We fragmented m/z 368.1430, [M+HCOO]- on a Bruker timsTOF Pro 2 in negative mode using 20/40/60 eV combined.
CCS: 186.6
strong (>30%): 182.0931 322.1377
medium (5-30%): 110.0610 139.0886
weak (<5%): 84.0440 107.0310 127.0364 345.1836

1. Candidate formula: C16H19F2N3O2
2. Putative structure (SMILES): O=C(NC1CN(C(=O)NCCc2cc(F)ccc2F)C1)C1CC1
3. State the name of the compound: 3-cyclopropaneamido-N-[2-(2,5-difluorophenyl)ethyl]azetidine-1-carboxamide
